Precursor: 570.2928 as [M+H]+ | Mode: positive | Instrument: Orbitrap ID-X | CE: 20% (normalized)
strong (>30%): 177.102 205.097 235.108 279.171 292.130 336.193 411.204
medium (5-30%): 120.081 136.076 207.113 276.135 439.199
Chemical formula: C29H39N5O7. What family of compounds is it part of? Amino acids, peptides, and analogues. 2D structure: CC(C)CC(NC(=O)C(Cc1ccccc1)NC(=O)CNC(=O)C(C)NC(=O)C(N)Cc1ccc(O)cc1)C(=O)O. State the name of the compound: DADLE.
